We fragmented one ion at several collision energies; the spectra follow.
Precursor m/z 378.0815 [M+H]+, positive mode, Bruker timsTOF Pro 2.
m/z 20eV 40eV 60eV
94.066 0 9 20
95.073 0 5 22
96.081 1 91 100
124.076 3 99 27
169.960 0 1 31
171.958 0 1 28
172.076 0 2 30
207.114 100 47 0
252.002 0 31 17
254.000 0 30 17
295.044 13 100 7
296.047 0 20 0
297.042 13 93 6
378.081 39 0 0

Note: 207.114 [C11H15N2O2+] is the top peak at low CE, replaced by 96.081 [C6H10N+] once the energy is high.
FRAGMENTS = 295.044 C13H16BrN2O+, 252.002 C11H11BrNO+, 207.114 C11H15N2O2+, 172.076 C11H10NO+, 169.960 C6H5BrN+, 124.076 C7H10NO+, 96.081 C6H10N+, 95.073 C6H9N+
FORMULA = C17H20BrN3O2
SMILES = C#CCNC(=O)CN1CCC(C(=O)Nc2ccc(Br)cc2)CC1
